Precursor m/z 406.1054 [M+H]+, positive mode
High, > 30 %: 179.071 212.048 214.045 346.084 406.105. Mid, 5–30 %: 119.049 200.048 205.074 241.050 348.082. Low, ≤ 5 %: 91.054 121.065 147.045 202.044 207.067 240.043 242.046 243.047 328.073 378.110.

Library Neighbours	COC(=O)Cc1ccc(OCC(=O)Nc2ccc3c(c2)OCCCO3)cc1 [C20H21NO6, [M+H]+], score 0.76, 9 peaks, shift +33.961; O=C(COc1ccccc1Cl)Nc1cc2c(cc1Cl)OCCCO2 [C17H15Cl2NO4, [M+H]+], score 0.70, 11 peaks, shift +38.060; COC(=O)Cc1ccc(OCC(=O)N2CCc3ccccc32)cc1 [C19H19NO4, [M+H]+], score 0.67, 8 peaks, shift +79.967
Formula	C20H20ClNO6
Name	methyl 2-(4-{[(8-chloro-3,4-dihydro-2H-1,5-benzodioxepin-7-yl)carbamoyl]methoxy}phenyl)acetate
Smiles	c1(Cl)cc2c(cc1NC(=O)COc1ccc(CC(=O)OC)cc1)OCCCO2
Instrument	Bruker timsTOF Pro 2
Collision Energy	20 eV
Ccs	203.1
